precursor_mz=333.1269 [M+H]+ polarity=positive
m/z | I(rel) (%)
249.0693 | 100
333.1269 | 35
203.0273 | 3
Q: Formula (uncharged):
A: C17H20N2O3S
Q: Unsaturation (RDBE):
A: 9
Q: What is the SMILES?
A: CCCCC(=O)Nc1nc(-c2ccccc2)c(C(=O)OCC)s1
Q: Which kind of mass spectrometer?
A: Orbitrap ID-X
Q: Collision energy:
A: NCE 20
